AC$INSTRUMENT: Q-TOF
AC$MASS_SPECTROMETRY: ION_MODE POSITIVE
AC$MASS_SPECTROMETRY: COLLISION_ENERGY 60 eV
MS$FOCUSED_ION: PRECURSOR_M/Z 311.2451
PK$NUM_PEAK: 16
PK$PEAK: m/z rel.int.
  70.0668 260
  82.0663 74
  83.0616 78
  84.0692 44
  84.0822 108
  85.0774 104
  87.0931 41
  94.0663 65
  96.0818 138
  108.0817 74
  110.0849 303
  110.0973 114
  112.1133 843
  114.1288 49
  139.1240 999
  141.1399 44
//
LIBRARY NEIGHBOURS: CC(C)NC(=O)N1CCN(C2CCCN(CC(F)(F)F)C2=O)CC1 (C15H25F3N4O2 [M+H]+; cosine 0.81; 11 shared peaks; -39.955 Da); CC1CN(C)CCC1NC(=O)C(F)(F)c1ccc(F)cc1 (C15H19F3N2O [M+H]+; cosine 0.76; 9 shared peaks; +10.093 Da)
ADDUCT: [M+H]+
NEUTRAL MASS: 310.2369
FORMULA: C16H30N4O2
RDBE: 4
SMILES: CC(C)NC(=O)N1CCN(C2CCCN(C(C)C)C2=O)CC1
